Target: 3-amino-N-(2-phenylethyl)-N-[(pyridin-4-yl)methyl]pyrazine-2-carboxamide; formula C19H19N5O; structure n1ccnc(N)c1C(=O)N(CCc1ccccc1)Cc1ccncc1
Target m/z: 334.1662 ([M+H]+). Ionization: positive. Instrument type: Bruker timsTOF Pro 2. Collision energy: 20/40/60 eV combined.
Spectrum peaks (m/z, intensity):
tall: 334.167 [C19H20N5O+]; 121.076 [C7H9N2+]; 212.131 [C14H16N2+]; 107.061 [C6H7N2+]
medium: 80.050 [C5H6N+]; 94.065 [C6H8N+]; 229.096 [C11H11N5O+]; 105.070 [C8H9+]; 104.050 [C7H6N+]; 255.125 [C14H15N4O+]
short: 93.058 [C6H7N+]; 68.050; 151.061 [C6H7N4O+]; 94.040 [C4H4N3+]; 119.060 [C7H7N2+]
